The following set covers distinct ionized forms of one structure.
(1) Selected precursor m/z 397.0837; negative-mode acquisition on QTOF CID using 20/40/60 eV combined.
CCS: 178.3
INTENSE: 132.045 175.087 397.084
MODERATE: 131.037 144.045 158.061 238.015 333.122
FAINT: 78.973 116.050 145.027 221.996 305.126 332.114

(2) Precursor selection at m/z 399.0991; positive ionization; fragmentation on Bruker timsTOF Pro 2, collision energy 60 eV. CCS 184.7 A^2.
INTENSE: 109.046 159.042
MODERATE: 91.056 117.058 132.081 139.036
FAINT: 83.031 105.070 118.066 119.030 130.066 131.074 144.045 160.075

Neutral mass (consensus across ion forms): 398.0910 from 397.0837 as [M-H]-, 398.0918 from 399.0991 as [M+H]+
1. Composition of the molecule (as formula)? C18H17F3N2O3S
2. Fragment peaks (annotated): from the [M-H]- precursor, 238.015 C8H7F3NO2S-, 175.087 C10H11N2O-, 158.061 C10H8NO-, 144.045 C9H6NO-, 132.045 C8H6NO-
3. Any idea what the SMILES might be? O=C1Cc2ccccc2N1CCNS(=O)(=O)Cc1cccc(C(F)(F)F)c1
